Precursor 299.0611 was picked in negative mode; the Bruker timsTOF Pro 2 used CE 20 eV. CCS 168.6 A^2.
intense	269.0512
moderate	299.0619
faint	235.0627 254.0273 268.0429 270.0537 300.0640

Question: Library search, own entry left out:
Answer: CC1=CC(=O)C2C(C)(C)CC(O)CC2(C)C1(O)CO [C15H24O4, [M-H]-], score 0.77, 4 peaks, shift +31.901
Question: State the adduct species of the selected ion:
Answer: [M-H]-
Question: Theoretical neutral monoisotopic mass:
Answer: 300.0681
Question: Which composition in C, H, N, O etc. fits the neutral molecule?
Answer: C14H12N4O2S
Question: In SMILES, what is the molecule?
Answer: c1ccc(C(=O)Nc2nc3c(s2)COCC3)c2[nH]ncc12
